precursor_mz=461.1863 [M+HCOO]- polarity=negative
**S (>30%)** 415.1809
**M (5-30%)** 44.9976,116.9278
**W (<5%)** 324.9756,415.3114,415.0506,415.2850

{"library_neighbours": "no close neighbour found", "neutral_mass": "416.1882", "candidate_formulas": "C21H28N4O3S (-0.3 ppm), C24H24F4N2 (+1.3 ppm), C16H35Cl2N4O2P (+1.5 ppm), C18H35ClF2N2S2 (-4.2 ppm); 62 CHNOPSFCl formulas within 5 ppm", "formula": "C21H28N4O3S", "fragments": "415.1809 C21H27N4O3S-", "name": "1-[(1-ethyl-1H-imidazol-4-yl)sulfonyl]-N-(5,6,7,8-tetrahydronaphthalen-1-yl)piperidine-4-carboxamide", "smiles": "CCn1cnc(S(=O)(=O)N2CCC(C(=O)Nc3cccc4c3CCCC4)CC2)c1", "instrument": "Orbitrap ID-X", "collision_energy": "NCE 15%"}
